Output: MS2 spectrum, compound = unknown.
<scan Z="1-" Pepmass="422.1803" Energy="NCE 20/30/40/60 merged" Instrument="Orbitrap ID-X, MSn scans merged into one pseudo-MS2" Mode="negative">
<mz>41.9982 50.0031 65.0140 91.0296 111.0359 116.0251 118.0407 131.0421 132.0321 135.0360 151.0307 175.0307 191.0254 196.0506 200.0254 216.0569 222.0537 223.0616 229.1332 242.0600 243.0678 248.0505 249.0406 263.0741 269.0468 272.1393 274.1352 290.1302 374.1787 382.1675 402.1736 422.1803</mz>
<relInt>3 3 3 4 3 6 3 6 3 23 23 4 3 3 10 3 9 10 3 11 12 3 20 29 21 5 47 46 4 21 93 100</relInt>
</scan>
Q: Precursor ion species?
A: [M-H]-
Q: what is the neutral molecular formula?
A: C20H24F3N5O2
Q: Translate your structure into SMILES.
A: c1(C(=O)Nc2cc(NC(=O)CN3CCCCC3C)ccc2F)cnn(C)c1C(F)F
